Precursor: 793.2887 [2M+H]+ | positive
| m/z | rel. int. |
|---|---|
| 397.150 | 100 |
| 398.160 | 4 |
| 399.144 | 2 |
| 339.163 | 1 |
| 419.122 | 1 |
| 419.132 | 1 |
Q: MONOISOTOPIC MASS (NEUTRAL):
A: 396.1409
Q: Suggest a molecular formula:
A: C18H19F3N4O3
Q: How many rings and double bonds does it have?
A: 10
Q: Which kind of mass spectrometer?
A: Bruker timsTOF Pro 2
Q: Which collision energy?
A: 20 eV
Q: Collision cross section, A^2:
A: 257.0
